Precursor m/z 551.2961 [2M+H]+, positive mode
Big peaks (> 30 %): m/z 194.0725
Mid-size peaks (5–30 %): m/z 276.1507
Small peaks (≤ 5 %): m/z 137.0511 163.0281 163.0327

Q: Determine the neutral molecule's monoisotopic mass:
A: 275.1434
Q: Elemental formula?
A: C15H18FN3O
Q: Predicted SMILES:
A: CN(C(=O)c1ccc2[nH]cnc2c1F)C1(C)CCCC1
Q: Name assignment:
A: 4-fluoro-N-methyl-N-(1-methylcyclopentyl)-1H-1,3-benzodiazole-5-carboxamide
Q: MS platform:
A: Bruker timsTOF Pro 2
Q: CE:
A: 40 eV
Q: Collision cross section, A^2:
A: 227.4
